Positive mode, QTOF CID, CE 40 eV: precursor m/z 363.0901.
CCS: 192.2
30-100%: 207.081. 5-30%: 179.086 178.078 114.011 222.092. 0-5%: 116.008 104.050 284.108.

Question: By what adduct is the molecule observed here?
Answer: [M+H]+
Question: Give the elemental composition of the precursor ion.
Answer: C21H16ClN2O2+
Question: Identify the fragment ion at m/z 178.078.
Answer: C14H10+
Question: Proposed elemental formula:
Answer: C21H15ClN2O2
Question: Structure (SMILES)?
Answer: O=C(NC(c1ccccc1)c1cc2ccccc2o1)c1ccncc1Cl
